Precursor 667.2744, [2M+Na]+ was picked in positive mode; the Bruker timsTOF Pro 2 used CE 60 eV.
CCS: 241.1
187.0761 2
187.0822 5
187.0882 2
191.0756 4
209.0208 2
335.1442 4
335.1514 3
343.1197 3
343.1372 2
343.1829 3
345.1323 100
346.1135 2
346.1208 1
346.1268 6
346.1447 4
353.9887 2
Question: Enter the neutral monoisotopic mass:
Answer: 322.1430
Question: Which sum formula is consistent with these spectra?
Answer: C18H18N4O2
Question: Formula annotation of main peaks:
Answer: 345.1323 C18H18N4NaO2+
Question: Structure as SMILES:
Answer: N#Cc1ccc(CNC(=O)NCCc2cccc(C(N)=O)c2)cc1
